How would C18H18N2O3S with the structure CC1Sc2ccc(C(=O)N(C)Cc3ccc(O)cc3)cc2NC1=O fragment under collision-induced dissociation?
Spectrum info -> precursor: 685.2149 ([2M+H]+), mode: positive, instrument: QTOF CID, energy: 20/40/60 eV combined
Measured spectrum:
intense [> 30 %]: m/z 107.0498, 343.1112
moderate [5–30 %]: m/z 96.0431, 206.0285
faint [≤ 5 %]: m/z 190.0498
Ion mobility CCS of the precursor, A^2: 249.9
